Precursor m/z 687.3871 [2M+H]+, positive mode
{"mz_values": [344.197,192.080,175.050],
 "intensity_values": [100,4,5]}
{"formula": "C19H25N3O3", "fragments": "344.197 C19H26N3O3+, 175.050 C9H7N2O2+", "groups": "amide; alcohol; benzene ring; imidazole", "smiles": "O=C(NC1CCOC2(CCCCC2)C1)c1ccc2[nH]c(CO)nc2c1", "instrument": "Bruker timsTOF Pro 2", "collision_energy": "stepped 20/40/60 eV", "ccs": "278.5"}
